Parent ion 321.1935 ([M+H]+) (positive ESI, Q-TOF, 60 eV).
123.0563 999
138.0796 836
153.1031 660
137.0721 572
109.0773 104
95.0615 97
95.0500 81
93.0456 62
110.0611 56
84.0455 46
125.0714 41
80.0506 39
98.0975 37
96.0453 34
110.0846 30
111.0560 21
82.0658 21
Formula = C16H24N4O3
Fragments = 153.1031 C8H13N2O+, 138.0796 C7H10N2O+, 137.0721 C7H9N2O+, 123.0563 C6H7N2O+, 109.0773 C6H9N2+, 95.0615 C5H7N2+, 95.0500 C6H7O+, 93.0456 C5H5N2+
Smiles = CCc1nn(C)c(OC)c1CN1C(=O)C2CCCCCN2C1=O
Name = 2-[(3-ethyl-5-methoxy-1-methyl-1H-pyrazol-4-yl)methyl]-octahydro-1H-imidazo[1,5-a]azepine-1,3-dione
